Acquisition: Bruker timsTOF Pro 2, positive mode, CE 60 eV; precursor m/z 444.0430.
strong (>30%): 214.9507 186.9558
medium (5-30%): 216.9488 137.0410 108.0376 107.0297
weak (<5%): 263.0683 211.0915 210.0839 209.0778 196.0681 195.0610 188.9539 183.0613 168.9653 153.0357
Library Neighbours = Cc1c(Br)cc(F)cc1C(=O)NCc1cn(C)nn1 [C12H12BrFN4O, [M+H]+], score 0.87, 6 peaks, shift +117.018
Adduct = [M+H]+
Neutral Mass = 443.0344
Formula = C19H17BrF3NO3
Groups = amide, benzene ring, morpholine, aryl fluoride, aryl bromide
Smiles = Cc1ccc(F)c(C(=O)N2CCOC(c3cccc(OC(F)F)c3)C2)c1Br
Name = 4-(2-bromo-6-fluoro-3-methylbenzoyl)-2-[3-(difluoromethoxy)phenyl]morpholine
